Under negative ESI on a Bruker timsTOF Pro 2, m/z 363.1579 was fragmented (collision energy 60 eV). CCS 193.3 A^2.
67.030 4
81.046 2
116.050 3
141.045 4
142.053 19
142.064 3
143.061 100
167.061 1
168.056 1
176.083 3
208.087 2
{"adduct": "[M-H]-", "formula": "C19H20N6O2", "fragments": "143.061 C9H7N2-, 142.064 C10H8N-, 142.053 C9H6N2-, 141.045 C9H5N2-, 67.030 C3H3N2-", "groups": "amide, lactam, benzene ring, pyrazole", "smiles": "Cn1nccc1C1NC(=O)CCC1NC(=O)c1ccc(-n2cccn2)cc1"}
